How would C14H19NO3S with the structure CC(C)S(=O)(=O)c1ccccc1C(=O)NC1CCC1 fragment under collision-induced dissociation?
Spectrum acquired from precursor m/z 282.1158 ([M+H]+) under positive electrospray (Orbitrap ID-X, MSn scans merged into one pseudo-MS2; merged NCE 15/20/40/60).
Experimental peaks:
mz: [168.9955, 104.0256, 211.0423, 66.0463, 50.0151, 76.0307, 97.0107, 65.0385, 282.1161, 94.0413, 113.0056, 85.0106]
intensity: [100, 42, 41, 29, 18, 17, 11, 7, 7, 7, 6, 6]
ann: ["C7H5O3S+", "C7H4O+", "C10H11O3S+", null, null, "C6H4+", "C5H5S+", null, "C14H20NO3S+", null, "C5H5OS+", null]
